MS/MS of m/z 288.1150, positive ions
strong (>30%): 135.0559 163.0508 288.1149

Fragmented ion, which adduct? [M+H]+. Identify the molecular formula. C15H14FN3O2. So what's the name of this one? N-[(3-fluorophenyl)methyl]-2-[(pyridin-4-yl)formamido]acetamide. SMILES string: O=C(CNC(=O)c1ccncc1)NCc1cccc(F)c1. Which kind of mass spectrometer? Bruker timsTOF Pro 2. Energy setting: 20 eV. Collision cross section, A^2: 179.8.
